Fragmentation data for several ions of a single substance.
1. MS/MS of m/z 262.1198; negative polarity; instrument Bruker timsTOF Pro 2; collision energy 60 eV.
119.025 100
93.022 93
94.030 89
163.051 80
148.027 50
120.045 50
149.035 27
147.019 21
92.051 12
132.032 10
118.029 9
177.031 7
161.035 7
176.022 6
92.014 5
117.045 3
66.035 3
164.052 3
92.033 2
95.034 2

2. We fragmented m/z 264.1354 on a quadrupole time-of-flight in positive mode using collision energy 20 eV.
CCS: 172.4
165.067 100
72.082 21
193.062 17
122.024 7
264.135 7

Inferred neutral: 263.1271 from 262.1198 as [M-H]-, 263.1281 from 264.1354 as [M+H]+
{"formula": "C13H17N3O3", "fragments": "from the [M-H]- precursor, 163.051 C8H7N2O2-, 148.027 C7H4N2O2-, 119.025 C6H3N2O-, 94.030 C5H4NO-, 93.022 C5H3NO-", "smiles": "CC(NC(=O)c1cncc(O)c1)C(=O)N1CCCC1", "name": "5-hydroxy-N-[(2S)-1-oxo-1-(pyrrolidin-1-yl)propan-2-yl]pyridine-3-carboxamide"}
